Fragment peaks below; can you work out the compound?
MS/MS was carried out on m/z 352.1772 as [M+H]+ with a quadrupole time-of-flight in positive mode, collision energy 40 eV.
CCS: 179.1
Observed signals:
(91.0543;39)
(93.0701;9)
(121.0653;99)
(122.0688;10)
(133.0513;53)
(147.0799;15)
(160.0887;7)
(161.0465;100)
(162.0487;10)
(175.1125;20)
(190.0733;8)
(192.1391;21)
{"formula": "C19H21N5O2", "smiles": "COc1ccccc1CC1CCCN1C(=O)Cc1nc2ncccn2n1"}
